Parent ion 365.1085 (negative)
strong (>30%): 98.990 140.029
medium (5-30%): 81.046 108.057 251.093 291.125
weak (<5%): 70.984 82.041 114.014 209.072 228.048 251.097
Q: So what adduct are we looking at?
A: [M-H]-
Q: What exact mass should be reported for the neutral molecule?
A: 366.1150
Q: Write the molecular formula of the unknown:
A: C19H18N4O2S
Q: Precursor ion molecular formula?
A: C19H17N4O2S-
Q: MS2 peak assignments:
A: 140.029 C5H6N3S-, 114.014 C3H4N3S-, 108.057 C5H6N3-
Q: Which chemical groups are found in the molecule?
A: amide, thioether, benzene ring
Q: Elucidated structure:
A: O=C(CSc1nncn1C1CC1)Nc1ccc(Oc2ccccc2)cc1
Q: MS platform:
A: Bruker timsTOF Pro 2
Q: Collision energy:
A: 40 eV
Q: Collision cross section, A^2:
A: 192.3
